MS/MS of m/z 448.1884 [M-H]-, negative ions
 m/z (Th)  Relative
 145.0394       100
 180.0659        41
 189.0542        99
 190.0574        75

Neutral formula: C25H27N3O5. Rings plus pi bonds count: 14. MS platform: Orbitrap ID-X. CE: NCE 30.
